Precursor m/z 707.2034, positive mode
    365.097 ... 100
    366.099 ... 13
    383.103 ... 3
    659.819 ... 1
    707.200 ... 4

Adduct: [2M+Na]+
Formula: C15H22N2O3S2
Instrument: Bruker timsTOF Pro 2
Collision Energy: 20 eV
Ccs: 259.4
